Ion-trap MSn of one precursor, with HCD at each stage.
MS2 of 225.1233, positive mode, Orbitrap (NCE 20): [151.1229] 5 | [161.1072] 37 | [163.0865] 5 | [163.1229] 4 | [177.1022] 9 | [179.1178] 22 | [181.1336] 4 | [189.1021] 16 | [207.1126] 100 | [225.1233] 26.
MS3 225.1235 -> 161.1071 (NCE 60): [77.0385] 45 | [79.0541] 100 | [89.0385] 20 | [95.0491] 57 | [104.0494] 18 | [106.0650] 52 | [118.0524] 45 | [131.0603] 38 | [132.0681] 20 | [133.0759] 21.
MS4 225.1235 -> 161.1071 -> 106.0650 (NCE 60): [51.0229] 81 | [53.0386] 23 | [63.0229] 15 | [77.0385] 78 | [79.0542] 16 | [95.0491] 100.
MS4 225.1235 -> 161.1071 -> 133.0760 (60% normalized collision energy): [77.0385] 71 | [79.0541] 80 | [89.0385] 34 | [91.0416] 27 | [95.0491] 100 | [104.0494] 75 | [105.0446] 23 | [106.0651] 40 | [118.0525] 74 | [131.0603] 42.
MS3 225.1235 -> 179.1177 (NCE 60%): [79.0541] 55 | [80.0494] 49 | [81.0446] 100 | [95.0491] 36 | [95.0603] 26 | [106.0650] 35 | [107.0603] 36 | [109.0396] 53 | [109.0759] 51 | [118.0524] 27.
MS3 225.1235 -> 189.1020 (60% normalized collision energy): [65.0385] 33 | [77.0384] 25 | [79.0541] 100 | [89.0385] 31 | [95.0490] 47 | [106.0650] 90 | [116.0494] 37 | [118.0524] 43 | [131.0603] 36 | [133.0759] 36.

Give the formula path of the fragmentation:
C11H17N2O3+ -(CH4O3)-> C10H13N2+ -(C3H5N)-> C7H8N+
C11H17N2O3+ -(CH4O3)-> C10H13N2+ -(C2H4)-> C8H9N2+
C11H17N2O3+ -(CH2O2)-> C10H15N2O+
C11H17N2O3+ -(H4O2)-> C11H13N2O+
Name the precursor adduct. [M+H]+
What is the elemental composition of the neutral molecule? C11H16N2O3
Please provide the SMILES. n1(CC)cc(C(=O)O)c(C2CCOCC2)n1
